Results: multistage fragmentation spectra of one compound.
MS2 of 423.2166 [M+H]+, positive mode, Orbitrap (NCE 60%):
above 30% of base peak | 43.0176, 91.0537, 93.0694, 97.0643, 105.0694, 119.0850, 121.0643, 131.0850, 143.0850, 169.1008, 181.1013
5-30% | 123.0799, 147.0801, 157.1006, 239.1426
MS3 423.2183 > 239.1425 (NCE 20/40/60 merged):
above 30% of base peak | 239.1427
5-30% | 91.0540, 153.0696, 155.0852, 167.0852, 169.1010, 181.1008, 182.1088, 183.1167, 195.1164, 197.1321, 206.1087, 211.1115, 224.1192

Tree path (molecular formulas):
C23H32FO6+ -(C6H13FO5)-> C17H19O+
Formula: C23H31FO6
Smiles: CC(=O)OCC(=O)C1(O)CCC2C3CCC4=CC(=O)CCC4(C)C3(F)C(O)CC21C
Name: Fludrocortisone acetate
